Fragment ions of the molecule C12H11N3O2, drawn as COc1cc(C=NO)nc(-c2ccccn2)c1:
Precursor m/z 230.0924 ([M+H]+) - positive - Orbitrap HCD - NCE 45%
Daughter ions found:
	118.065 -> I=58
	119.073 -> I=91
	155.060 -> I=144
	156.068 -> I=74
	157.076 -> I=92
	169.063 -> I=44
	170.047 -> I=58
	171.055 -> I=71
	185.071 -> I=103
	186.079 -> I=1000
	212.082 -> I=264
	230.092 -> I=99
